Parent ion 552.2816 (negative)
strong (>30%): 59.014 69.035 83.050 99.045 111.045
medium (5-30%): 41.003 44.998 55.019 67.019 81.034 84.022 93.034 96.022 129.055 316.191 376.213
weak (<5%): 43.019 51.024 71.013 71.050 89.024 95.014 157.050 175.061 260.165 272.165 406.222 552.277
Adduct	[M+HCOO]-
Formula	C27H41NO8
Fragments	111.045 C6H7O2-, 99.045 C5H7O2-, 69.035 C4H5O-
Diagnostic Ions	59.014 = acetate or sugar cross-ring ion
Class	Fatty Acyls
Smiles	CC(=O)OC(C)C=CC(=O)NC1CC(C)C(CC=C(C)C=CC2OC(C)(O)CC3(CO3)C2O)OC1C
Instrument	Orbitrap ID-X, MSn scans merged into one pseudo-MS2
Collision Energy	stepped or merged NCE 15/20/40/60
